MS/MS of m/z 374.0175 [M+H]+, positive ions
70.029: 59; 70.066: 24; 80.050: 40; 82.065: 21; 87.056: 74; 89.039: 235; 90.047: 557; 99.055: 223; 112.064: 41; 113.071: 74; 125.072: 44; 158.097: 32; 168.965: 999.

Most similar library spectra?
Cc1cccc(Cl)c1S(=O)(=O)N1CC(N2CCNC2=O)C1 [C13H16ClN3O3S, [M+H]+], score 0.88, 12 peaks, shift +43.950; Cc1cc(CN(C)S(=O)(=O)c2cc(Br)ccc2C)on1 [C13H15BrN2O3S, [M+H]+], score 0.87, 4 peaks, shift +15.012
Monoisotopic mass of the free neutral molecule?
373.0096
Formula:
C13H16BrN3O3S
Determine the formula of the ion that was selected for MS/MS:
C13H17BrN3O3S+
Functional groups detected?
sulfonamide, urea, benzene ring, aryl bromide
Best-matching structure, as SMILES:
Cc1cccc(S(=O)(=O)N2CC(N3CCNC3=O)C2)c1Br
Which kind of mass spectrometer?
Bruker timsTOF Pro 2
Energy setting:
60 eV
Collision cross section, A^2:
169.1
